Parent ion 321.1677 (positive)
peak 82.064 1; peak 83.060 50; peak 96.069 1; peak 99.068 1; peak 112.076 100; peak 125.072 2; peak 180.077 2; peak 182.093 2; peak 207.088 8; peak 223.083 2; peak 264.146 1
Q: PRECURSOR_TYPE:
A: [M+H]+
Q: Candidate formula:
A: C14H20N6O3
Q: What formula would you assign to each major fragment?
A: 207.088 C9H11N4O2+, 112.076 C6H10NO+, 83.060 C4H7N2+
Q: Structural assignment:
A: Cc1nonc1C(=O)NCC1OCCN(C)C1c1cncn1C
Q: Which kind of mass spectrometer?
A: Bruker timsTOF Pro 2
Q: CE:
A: 40 eV
Q: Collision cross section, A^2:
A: 171.2
